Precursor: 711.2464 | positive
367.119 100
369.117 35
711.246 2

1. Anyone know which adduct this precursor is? [2M+Na]+
2. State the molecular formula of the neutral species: C19H21ClN2O2
3. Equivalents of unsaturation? 10
4. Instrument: Bruker timsTOF Pro 2
5. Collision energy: 20 eV
6. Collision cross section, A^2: 271.2
